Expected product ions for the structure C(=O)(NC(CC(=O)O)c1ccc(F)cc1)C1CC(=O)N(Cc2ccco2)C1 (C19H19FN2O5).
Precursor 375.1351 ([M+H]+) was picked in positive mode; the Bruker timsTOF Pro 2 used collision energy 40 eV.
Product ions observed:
81.0336 1.000 [C5H5O+]
97.0454 0.077 [C6H6F+]
112.0393 0.516 [C5H6NO2+]
124.0397 0.043 [C6H6NO2+]
124.0563 0.026 [C7H7FN+]
125.0399 0.667
141.0663 0.202 [C6H9N2O2+]
145.0761 0.021
149.0399 0.090 [C9H6FO+]
163.0859 0.029 [C9H11N2O+]
Collision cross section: 190.0
